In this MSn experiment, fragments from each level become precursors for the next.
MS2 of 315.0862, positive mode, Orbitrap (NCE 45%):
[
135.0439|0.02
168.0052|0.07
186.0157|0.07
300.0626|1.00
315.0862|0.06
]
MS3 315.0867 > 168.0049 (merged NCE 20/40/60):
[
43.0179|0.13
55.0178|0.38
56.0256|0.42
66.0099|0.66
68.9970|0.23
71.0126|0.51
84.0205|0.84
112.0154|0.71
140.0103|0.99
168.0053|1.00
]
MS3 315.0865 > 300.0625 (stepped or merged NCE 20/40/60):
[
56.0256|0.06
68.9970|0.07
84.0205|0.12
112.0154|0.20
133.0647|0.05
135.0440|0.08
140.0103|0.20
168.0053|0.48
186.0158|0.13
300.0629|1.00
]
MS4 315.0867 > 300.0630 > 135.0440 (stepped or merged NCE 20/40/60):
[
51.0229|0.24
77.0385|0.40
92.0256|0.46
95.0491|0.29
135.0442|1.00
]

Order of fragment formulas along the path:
C17H15O6+ -(CH3)-> C16H12O6+ -(C8H5O4)-> C8H7O2+
ADDUCT: [M+H]+
FORMULA: C17H14O6
NP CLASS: Shikimates and Phenylpropanoids; Flavonoids
SMILES: COc1ccc(-c2cc(=O)c3c(O)c(OC)c(O)cc3o2)cc1
NAME: Pectolinarigenin
